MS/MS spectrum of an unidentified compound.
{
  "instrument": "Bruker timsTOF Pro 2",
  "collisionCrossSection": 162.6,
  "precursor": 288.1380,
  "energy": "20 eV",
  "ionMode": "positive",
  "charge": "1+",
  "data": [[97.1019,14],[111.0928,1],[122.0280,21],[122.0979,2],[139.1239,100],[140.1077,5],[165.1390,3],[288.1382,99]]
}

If [M+H]+ is correct, the neutral compound is 288.1380 - 1.0073 = 287.1307 Da.
28 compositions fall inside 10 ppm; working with C12H21N3O3S (+1.3 ppm; RDBE 4).
Fragments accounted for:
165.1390 C10H17N2+, loss of C2H5NO3S
139.1239 C8H15N2+, loss of C4H7NO3S
122.0280 C3H8NO2S+, loss of C9H14N2O
97.1019 C7H13+, loss of C5H9N3O3S
Proposed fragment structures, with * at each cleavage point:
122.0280 *C(C)NS(C)(=O)=O
97.1019 *C(C)(C)C1CCC1
Solution: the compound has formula C12H21N3O3S and SMILES CC(NS(C)(=O)=O)c1nc(C(C)(C)C2CCC2)no1.
